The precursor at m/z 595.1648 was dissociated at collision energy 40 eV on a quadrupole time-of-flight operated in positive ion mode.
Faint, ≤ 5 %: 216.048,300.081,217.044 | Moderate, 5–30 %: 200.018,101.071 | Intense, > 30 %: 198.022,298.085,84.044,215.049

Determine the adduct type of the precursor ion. [2M+H]+. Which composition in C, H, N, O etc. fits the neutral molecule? C12H15N3O4S. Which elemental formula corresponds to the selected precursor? C24H31N6O8S2+. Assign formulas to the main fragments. 298.085 C12H16N3O4S+; 198.022 C8H8NO3S+; 101.071 C4H9N2O+; 84.044 C4H6NO+. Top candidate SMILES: c1ccc(C(=O)NC2CNC(=O)C2)c(NS(C)(=O)=O)c1.
